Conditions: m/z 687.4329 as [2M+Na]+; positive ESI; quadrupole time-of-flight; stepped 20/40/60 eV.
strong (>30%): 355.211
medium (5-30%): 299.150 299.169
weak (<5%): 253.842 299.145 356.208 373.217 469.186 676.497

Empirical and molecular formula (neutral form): C18H28N4O2. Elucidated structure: CN(Cc1ccoc1)C(=O)Nc1cc(C(C)(C)C)nn1C(C)(C)C. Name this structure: 1-(1,3-di-tert-butyl-1H-pyrazol-5-yl)-3-[(furan-3-yl)methyl]-3-methylurea.
